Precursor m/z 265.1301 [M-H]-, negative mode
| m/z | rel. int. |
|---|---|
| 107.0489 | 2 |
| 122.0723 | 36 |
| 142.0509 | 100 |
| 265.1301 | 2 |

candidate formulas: C12H18N4O3 (-1.9 ppm), C12H21ClF2N2 (+4.7 ppm), C8H22N6S2 (+9.9 ppm); 13 CHNOPSFCl formulas within 10 ppm
formula: C12H18N4O3
fragments: 142.0509 C6H8NO3-, 122.0723 C6H8N3-
groups: alcohol; urea; pyrimidine
smiles: CCc1ncc(NC(=O)NC2(CO)CCOC2)cn1
instrument: Bruker timsTOF Pro 2
collision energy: 20 eV
ccs: 164.5
